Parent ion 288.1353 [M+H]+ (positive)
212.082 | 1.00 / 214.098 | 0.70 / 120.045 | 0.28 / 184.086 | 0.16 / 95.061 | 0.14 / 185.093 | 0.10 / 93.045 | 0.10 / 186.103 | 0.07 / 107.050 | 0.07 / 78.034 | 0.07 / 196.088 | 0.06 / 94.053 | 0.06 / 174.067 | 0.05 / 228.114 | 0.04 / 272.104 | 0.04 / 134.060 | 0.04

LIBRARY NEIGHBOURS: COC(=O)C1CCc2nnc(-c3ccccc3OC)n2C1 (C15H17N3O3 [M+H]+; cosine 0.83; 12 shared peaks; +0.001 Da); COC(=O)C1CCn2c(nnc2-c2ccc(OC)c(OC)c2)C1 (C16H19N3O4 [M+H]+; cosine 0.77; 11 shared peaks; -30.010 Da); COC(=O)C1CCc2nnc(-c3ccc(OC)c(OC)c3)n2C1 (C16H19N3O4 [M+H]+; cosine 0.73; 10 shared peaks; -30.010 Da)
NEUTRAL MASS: 287.1270
CANDIDATE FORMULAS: C8H17N9OS (+1.2 ppm), C15H17N3O3 (+3.6 ppm), C13H19F2N3S (+4.3 ppm), C9H19F2N3O5 (-4.4 ppm), C10H23FNO5P (-6.1 ppm); 28 CHNOPSFCl formulas within 10 ppm
FORMULA: C15H17N3O3
FRAGMENTS: 214.098 C12H12N3O+, 212.082 C12H10N3O+, 186.103 C11H12N3+, 107.050 C7H7O+, 93.045 C5H5N2+
GROUPS: ester; methoxy; benzene ring
SMILES: c1(-c2ccccc2OC)nnc2n1CCC(C(=O)OC)C2
INSTRUMENT: Bruker timsTOF Pro 2
COLLISION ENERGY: 60 eV
CCS: 164.6
